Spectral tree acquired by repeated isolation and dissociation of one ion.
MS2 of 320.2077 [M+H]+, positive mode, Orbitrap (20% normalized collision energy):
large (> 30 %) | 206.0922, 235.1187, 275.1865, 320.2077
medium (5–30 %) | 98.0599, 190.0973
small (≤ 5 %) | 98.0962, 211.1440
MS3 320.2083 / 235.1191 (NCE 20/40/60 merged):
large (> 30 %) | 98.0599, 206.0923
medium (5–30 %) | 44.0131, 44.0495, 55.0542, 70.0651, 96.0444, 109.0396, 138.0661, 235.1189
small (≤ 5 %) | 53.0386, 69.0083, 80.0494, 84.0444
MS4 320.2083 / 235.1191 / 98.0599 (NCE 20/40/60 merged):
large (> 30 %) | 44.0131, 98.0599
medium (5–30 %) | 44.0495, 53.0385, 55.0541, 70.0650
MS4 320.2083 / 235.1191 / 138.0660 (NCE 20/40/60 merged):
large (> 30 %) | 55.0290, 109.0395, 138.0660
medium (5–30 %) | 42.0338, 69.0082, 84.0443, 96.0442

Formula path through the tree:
C16H26N5O2+, minus C5H11N gives C11H15N4O2+, minus C6H7N3O gives C5H8NO+
C16H26N5O2+, minus C5H11N gives C11H15N4O2+, minus C5H7NO gives C6H8N3O+
{"formula": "C16H25N5O2", "smiles": "Cc1cc(=O)nc(N2CCC(C(N)=O)(N3CCCCC3)CC2)[nH]1"}
